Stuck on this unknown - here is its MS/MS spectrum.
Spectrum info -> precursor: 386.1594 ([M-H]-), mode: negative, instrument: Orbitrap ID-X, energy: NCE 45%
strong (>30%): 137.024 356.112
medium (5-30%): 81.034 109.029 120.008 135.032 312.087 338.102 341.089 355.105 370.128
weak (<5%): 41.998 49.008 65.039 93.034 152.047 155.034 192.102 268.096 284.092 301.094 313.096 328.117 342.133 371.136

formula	C21H25NO6
groups	ester, amide, methoxy, benzene ring
smiles	COc1cc(C(=O)Nc2ccc(C(=O)OCC(C)C)cc2)cc(OC)c1OC
